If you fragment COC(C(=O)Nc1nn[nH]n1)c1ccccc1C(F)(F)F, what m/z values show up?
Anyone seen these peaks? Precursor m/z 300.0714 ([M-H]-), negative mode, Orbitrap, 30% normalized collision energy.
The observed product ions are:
110.0104 = 0.06 C2N5O-, 174.0296 = 0.13, 189.0529 = 0.06 C9H8F3O-, 257.0544 = 1.00, 300.0721 = 0.03 C11H9F3N5O2-
